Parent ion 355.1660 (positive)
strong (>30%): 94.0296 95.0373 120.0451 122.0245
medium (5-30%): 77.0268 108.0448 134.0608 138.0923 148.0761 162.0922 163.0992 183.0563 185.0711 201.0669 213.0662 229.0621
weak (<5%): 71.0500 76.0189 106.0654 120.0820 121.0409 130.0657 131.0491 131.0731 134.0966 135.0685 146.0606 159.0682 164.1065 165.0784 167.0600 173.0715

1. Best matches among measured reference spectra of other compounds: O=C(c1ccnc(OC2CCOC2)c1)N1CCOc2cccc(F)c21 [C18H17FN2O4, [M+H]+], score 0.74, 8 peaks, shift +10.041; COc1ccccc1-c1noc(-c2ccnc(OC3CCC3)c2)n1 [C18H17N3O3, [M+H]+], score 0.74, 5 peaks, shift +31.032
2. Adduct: [M+H]+
3. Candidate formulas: C20H22N2O4 (+2.2 ppm), C23H21F3 (-2.3 ppm), C14H24F2N2O6 (-4.3 ppm), C16H28ClFO5 (-6.2 ppm); 63 CHNOPSFCl formulas within 10 ppm
4. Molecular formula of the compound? C20H22N2O4
5. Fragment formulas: 122.0245 C6H4NO2+; 95.0373 C5H5NO+; 94.0296 C5H4NO+
6. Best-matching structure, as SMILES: CC1(C)CN(C(=O)c2ccnc(OC3CCOC3)c2)c2ccccc2O1
7. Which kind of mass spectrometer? Bruker timsTOF Pro 2
8. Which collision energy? 60 eV
9. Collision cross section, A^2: 186.0
